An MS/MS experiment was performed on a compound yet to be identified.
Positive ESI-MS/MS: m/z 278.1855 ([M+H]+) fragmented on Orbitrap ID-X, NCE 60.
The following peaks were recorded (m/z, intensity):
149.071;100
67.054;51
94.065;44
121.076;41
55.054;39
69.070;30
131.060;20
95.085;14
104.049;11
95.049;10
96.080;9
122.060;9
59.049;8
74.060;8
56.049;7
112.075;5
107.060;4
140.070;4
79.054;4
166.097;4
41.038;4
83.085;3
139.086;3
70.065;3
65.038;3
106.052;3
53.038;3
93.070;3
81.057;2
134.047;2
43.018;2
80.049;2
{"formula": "C15H23N3O2", "smiles": "CC(C)c1ncncc1C(=O)NC1CCOC(C)(C)C1"}
